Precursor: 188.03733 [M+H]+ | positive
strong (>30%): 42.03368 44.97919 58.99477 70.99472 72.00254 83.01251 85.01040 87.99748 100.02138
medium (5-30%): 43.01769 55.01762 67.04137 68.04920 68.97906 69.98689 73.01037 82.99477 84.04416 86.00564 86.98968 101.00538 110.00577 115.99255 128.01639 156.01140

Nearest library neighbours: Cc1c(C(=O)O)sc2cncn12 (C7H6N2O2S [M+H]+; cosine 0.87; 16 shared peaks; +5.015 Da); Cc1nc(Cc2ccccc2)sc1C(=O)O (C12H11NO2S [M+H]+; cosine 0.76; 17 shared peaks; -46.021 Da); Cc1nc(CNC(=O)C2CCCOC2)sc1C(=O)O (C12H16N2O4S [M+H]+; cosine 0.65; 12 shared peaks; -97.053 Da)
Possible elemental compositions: C7H9NO3S (-1.4 ppm), C5H3F2N5O (-2.7 ppm), C8H2FN5 (+3.4 ppm), C4H7F2NO5 (+4.4 ppm); 5 CHNOPSFCl formulas within 5 ppm
Which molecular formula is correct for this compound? C7H9NO3S
Give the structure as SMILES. c1(COC)nc(C)c(C(=O)O)s1
Which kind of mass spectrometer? Orbitrap ID-X
Energy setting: NCE 60%
